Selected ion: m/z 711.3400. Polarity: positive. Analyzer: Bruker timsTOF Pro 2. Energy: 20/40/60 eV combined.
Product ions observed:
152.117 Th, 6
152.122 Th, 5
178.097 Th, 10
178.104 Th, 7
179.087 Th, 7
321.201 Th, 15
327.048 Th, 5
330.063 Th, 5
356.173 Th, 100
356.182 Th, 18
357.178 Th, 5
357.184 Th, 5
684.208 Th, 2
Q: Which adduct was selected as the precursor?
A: [2M+H]+
Q: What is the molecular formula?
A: C15H25N5O3S
Q: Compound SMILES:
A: CS(=O)(=O)N1CCC(CNC(=O)N2CCC(c3ncc[nH]3)CC2)C1
